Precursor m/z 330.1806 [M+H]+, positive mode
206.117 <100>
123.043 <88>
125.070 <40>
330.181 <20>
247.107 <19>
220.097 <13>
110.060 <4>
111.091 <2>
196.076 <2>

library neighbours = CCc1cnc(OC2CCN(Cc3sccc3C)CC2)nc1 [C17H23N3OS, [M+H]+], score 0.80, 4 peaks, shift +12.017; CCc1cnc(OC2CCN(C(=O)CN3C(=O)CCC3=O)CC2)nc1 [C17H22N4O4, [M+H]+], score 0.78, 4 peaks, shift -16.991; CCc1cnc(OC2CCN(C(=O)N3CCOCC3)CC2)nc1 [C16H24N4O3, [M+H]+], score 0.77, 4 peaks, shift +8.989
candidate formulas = C18H23N3O3 (-1.9 ppm), C18H26ClF2N (+3.5 ppm), C11H23N9OS (-4.0 ppm); 18 CHNOPSFCl formulas within 5 ppm
formula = C18H23N3O3
fragments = 206.117 C12H16NO2+, 125.070 C6H9N2O+, 123.043 C7H7O2+
rdbe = 9
smiles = Cc1cc(OC2CCN(C(=O)c3cc(C)oc3C)CC2)nc(C)n1
instrument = Orbitrap ID-X
collision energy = NCE 20%
